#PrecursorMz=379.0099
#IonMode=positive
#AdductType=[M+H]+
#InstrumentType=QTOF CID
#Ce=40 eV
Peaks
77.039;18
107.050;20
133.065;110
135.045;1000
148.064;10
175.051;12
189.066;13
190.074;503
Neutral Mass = 378.0015
Precursor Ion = C16H13BrFN2O3+
Fragments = 190.074 C10H10N2O2+
Formula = C16H12BrFN2O3
Rdbe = 11
Groups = methoxy; benzene ring; aryl fluoride; aryl bromide
Smiles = c1cc(-c2nnc(COc3ccc(Br)cc3F)o2)ccc1OC
